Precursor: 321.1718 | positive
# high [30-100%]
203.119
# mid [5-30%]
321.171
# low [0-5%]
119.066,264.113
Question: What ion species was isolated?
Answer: [M+H]+
Question: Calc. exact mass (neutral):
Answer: 320.1637
Question: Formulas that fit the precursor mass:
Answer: C16H29FOS2 (+0.4 ppm), C19H20N4O (+2.5 ppm), C15H28O5S (-3.8 ppm), C16H24N4OS (-8.0 ppm), C10H23F3N4O4 (-8.2 ppm); 30 CHNOPSFCl formulas within 10 ppm
Question: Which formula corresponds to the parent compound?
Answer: C19H20N4O
Question: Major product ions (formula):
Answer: 203.119 C12H15N2O+
Question: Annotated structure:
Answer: O=C(NCc1ccc(Cn2cnc3ccccc32)cc1)N1CCC1
Question: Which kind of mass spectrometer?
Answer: Bruker timsTOF Pro 2
Question: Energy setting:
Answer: 20 eV
Question: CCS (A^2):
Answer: 179.7
